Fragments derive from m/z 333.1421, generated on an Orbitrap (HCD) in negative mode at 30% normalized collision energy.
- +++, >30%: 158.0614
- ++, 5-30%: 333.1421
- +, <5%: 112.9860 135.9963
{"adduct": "[M-H]-", "formula": "C18H20F2N2O2", "smiles": "Cc1c(C(=O)NC2CCC(C(F)F)CC2)[nH]c(=O)c2ccccc12"}
